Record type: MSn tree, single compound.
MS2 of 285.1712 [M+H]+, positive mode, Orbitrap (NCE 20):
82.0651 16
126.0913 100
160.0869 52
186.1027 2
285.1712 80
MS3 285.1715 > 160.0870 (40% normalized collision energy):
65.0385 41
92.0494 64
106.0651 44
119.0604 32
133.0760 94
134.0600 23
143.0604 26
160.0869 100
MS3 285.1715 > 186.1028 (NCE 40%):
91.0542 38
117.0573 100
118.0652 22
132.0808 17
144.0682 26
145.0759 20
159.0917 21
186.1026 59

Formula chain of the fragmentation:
C16H21N4O+ -(C7H11NO)-> C9H10N3+
C16H21N4O+ -(C5H9NO)-> C11H12N3+
Question: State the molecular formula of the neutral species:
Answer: C16H20N4O
Question: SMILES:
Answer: O=C(CCC1CCNC1)Nc1ccc(-n2cccn2)cc1
